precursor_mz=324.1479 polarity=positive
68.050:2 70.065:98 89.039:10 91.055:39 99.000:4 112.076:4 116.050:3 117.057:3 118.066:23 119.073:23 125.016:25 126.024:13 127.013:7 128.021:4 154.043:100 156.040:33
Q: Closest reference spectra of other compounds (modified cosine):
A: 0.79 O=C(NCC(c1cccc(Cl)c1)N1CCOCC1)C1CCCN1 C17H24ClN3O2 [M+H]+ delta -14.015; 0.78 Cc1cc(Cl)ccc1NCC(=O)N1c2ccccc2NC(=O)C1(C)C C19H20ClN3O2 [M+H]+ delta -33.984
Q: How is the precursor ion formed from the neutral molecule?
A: [M+H]+
Q: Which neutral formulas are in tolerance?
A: C16H22ClN3O2 (+1.8 ppm), C10H22F4N3O2P (+6.3 ppm), C19H18FN3O (-8.6 ppm), C9H21N7O4S (+9.4 ppm), C11H20ClF2N7 (-9.5 ppm); 35 CHNOPSFCl formulas within 10 ppm
Q: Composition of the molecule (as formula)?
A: C16H22ClN3O2
Q: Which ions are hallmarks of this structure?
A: 125.016 = chlorobenzyl, 70.065 = pyrrolinium (proline/pyrrolidine immonium)
Q: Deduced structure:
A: CNC(=O)C1CCCN1C(=O)CCNc1ccc(C)c(Cl)c1
Q: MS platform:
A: Bruker timsTOF Pro 2
Q: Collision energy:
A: 60 eV
Q: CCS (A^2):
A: 177.2
